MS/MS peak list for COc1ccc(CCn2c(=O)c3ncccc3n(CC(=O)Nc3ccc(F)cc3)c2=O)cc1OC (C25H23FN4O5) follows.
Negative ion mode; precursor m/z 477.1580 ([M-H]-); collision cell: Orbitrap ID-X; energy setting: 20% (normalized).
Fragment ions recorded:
Mz = 366.109 | ab = 100; Mz = 340.129 | ab = 81; Mz = 477.157 | ab = 69; Mz = 326.114 | ab = 21; Mz = 270.068 | ab = 4; Mz = 367.117 | ab = 2
